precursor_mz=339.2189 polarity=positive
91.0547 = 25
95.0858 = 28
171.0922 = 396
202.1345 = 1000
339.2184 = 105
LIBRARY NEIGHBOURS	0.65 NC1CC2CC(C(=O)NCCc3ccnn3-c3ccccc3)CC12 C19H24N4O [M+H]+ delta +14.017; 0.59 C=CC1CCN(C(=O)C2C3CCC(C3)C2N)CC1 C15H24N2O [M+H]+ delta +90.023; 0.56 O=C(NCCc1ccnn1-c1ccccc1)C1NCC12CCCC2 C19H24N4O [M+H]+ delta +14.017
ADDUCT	[M+H]+
FORMULA	C20H26N4O
FRAGMENTS	202.1345 C12H16N3+, 171.0922 C11H11N2+
SMILES	CN(Cc1nccn1Cc1ccccc1)C(=O)NC(C1CC1)C1CC1
INSTRUMENT	Bruker timsTOF Pro 2
COLLISION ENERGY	20 eV
CCS	187.2
